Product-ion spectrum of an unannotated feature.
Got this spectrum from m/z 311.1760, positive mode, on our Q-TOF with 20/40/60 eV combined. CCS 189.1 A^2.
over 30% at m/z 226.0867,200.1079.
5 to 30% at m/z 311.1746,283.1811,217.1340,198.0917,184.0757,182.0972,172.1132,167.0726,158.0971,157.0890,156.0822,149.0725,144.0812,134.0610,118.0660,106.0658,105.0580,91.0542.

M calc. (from [M+H-H2O]+): 311.1760 + 17.0033 = 328.1793 Da
Searched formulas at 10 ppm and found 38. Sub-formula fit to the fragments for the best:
C19H24N2O3 +1.8 ppm, 100%
C13H25N6O2P +5.0 ppm, 91%
C12H21FN8O2 +6.5 ppm, 100%
C15H20N8O +10.0 ppm, 89%
Fragment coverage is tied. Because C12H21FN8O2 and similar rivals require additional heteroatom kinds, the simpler C19H24N2O3 is chosen (+1.8 ppm; RDBE 9).
Subformula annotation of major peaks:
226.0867 C14H12NO2+, loss of C5H11N
200.1079 C13H14NO+, loss of C6H9NO
182.0972 C13H12N+, loss of C6H11NO2
158.0971 C11H12N+, loss of C8H11NO2
134.0610 C8H8NO+, loss of C11H15NO
Product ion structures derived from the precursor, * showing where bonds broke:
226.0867 *Cc1ccc(CNc2ccc(C(*)=O)cc2C)o1
200.1079 *c1ccc(C(=O)NC2CCCC2)cc1C
The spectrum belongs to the C19H24N2O3 compound Cc1cc(C(=O)NC2CCCC2)ccc1NCc1ccc(CO)o1.
